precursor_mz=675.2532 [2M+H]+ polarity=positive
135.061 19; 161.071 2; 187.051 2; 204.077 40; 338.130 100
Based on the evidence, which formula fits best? C19H16FN3O2
Peak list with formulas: 338.130 C19H17FN3O2+, 204.077 C10H10N3O2+, 135.061 C9H8F+
Can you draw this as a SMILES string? Cc1nnc(-c2cccc(C(=O)NC3CCc4ccc(F)cc43)c2)o1
Instrument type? Bruker timsTOF Pro 2
Energy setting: 20/40/60 eV combined
CCS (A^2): 252.8
